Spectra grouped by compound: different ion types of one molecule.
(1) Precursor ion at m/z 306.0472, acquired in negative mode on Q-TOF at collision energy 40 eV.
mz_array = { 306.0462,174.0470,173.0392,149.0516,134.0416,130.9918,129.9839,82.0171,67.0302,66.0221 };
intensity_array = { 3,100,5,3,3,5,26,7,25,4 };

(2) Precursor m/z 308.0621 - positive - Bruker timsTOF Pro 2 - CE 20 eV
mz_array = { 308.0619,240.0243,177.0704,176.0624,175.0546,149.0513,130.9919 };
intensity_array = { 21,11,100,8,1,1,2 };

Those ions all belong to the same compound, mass 307.0545 from 306.0472 as [M-H]-; 307.0548 from 308.0621 as [M+H]+.
1. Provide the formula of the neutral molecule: C12H10FN5O2S
2. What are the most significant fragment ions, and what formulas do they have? from the [M+H]+ precursor, 240.0243 C9H7FN3O2S+; 176.0624 C9H7FN3+
3. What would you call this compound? N-[5-fluoro-2-(1H-pyrazol-1-yl)phenyl]-1H-pyrazole-4-sulfonamide
4. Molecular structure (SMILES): O=S(=O)(Nc1cc(F)ccc1-n1cccn1)c1cn[nH]c1
